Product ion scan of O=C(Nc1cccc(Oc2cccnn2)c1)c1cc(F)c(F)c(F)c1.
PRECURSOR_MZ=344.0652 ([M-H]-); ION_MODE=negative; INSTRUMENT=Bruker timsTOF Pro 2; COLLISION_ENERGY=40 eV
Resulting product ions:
131.0115:100 111.0046:45 134.0245:14 184.0484:5 90.9977:4 185.0352:4 212.0462:4
